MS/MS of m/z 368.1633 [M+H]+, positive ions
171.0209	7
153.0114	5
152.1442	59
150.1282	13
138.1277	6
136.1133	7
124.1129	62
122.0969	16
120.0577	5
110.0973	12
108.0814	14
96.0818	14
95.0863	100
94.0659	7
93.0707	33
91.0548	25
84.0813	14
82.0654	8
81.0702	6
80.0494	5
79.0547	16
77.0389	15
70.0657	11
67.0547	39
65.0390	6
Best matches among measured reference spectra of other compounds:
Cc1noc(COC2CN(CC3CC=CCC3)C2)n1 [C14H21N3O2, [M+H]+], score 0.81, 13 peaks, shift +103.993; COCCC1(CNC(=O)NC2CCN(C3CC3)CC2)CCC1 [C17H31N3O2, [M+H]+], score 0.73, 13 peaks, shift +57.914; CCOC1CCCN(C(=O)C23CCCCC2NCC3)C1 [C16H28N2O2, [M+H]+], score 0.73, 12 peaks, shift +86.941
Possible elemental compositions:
C12H23ClF5N5 (-0.5 ppm), C14H23F2N3O6 (+1.4 ppm), C19H26ClNO4 (+2.7 ppm), C12H22F5N3O4 (+8.1 ppm); 72 CHNOPSFCl formulas within 10 ppm
Formula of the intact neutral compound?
C19H26ClNO4
Key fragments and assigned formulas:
152.1442 C10H18N+; 124.1129 C8H14N+; 95.0863 C7H11+; 93.0707 C7H9+; 67.0547 C5H7+
Give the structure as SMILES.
CC1CN(CCOc2ccc(C(=O)O)cc2Cl)CC2(CCCCC2)O1
Which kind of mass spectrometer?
Bruker timsTOF Pro 2
CE:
60 eV
Collision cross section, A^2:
188.7
